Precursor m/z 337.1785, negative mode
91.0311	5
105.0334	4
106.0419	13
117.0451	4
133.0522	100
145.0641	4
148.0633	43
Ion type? [M-H]-
State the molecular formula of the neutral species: C18H22N6O
Q: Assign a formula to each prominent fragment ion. 148.0633 C6H6N5-, 133.0522 C6H5N4-, 105.0334 C7H5O-
Which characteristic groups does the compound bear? methoxy; aniline nitrogen; benzene ring; piperidine
Best-matching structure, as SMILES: n1nc2ccc(NC3CCCN(c4ccccc4OC)C3)nn2c1C
Which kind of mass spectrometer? Bruker timsTOF Pro 2
Collision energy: 60 eV
Collision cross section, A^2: 185.3
